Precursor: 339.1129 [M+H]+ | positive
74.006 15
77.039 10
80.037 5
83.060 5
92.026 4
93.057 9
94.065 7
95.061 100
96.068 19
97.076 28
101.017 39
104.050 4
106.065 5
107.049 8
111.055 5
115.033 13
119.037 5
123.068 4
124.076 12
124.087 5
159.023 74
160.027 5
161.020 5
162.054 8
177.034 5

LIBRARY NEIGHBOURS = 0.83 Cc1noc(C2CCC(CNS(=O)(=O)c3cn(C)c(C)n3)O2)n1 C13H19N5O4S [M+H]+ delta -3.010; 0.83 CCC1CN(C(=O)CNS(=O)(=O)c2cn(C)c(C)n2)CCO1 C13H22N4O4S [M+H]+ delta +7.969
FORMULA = C14H18N4O4S
FRAGMENTS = 101.017 C3H5N2S+, 97.076 C5H9N2+, 95.061 C5H7N2+
SMILES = COc1cccc(NC(=O)CNS(=O)(=O)c2cn(C)c(C)n2)c1
NAME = 2-(1,2-dimethyl-1H-imidazole-4-sulfonamido)-N-(3-methoxyphenyl)acetamide
INSTRUMENT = Bruker timsTOF Pro 2
COLLISION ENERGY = 60 eV
CCS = 180.9
